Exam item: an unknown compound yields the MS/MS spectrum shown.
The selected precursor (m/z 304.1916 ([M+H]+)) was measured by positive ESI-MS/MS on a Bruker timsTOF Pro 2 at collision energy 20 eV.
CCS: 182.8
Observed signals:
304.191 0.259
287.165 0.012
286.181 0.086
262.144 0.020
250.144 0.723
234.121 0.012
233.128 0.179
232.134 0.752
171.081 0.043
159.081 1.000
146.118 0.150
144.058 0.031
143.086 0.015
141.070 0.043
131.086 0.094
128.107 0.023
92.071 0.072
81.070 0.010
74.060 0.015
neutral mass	303.1834
precursor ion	C18H26NO3+
fragments	286.181 C18H24NO2+, 250.144 C14H20NO3+, 232.134 C14H18NO2+, 159.081 C11H11O+, 146.118 C7H16NO2+, 141.070 C11H9+, 131.086 C10H11+, 92.071 C3H10NO2+
neutral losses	H2O (water) to 286.181
formula	C18H25NO3
rdbe	7
groups	amide, alcohol, benzene ring
smiles	Cc1cccc(C2CC2C(=O)NCC(O)COCC2CC2)c1
